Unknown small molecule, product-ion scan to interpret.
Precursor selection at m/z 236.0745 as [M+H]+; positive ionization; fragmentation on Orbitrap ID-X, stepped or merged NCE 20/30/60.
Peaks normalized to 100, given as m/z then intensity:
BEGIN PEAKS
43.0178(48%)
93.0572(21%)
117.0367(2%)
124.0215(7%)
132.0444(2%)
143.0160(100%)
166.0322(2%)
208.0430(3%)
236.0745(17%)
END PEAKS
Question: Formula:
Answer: C12H13NO2S
Question: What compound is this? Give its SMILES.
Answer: CC1=C(C(=O)Nc2ccccc2)SCCO1
Question: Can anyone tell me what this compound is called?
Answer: Carboxin
